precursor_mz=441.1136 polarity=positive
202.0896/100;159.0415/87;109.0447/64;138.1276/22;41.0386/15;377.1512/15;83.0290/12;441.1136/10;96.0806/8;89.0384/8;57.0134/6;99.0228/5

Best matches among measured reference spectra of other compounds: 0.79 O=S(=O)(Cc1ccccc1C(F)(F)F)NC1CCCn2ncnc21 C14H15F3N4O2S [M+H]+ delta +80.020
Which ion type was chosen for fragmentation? [M+H]+
Predicted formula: C17H23F3N2O4S2
Report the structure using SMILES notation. O=S(=O)(Cc1ccc(C(F)(F)F)cc1)NCC1CCN(S(=O)(=O)C2CC2)CC1
Which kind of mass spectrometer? Orbitrap ID-X, MSn scans merged into one pseudo-MS2
Which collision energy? merged NCE 20/30/40/60
